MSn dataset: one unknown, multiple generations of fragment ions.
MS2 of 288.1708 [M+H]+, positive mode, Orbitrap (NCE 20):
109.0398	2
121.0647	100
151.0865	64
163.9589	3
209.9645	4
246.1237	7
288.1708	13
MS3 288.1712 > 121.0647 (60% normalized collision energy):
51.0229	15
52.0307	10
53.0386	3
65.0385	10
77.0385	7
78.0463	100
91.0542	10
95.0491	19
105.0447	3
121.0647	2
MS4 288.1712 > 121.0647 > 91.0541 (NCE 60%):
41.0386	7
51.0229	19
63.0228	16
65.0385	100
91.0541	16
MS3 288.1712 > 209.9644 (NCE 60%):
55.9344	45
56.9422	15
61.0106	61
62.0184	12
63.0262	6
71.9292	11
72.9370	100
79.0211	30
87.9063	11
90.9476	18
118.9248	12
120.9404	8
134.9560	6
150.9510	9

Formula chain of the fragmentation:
C16H22N3O2+ -(C8H13N3O)-> C8H9O+ -(CH2O)-> C7H7+
Which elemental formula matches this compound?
C16H21N3O2
Structure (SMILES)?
COc1ccc(CNC(=O)c2cnn(C(C)C)c2C)cc1
